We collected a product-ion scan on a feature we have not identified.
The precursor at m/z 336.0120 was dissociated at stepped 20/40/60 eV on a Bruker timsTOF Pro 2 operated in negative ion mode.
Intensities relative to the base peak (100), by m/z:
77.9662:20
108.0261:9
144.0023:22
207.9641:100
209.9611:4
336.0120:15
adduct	[M-H]-
formula	C12H13ClFNO5S
groups	carboxylic acid; sulfonamide; benzene ring; aryl fluoride; aryl chloride
smiles	O=C(O)CC1(NS(=O)(=O)c2cc(F)ccc2Cl)CCOC1
